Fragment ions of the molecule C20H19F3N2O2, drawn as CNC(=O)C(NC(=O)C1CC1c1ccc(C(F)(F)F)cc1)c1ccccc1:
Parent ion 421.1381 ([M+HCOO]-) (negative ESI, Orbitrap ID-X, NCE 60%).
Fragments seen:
* 41.9983 / 35
* 44.9980 / 100
* 70.0297 / 14
* 145.0274 / 20
* 145.0464 / 22
* 159.0432 / 59
* 165.0524 / 21
* 198.0304 / 17
